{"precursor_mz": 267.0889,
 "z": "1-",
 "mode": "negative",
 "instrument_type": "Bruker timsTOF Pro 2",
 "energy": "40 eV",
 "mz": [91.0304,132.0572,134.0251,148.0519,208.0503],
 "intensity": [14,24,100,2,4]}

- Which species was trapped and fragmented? [M-H]-
- Determine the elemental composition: C14H12N4O2
- What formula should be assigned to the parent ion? C14H11N4O2-
- Enter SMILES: Cc1nnc2ccc(C(=O)Nc3ccccc3O)cn12
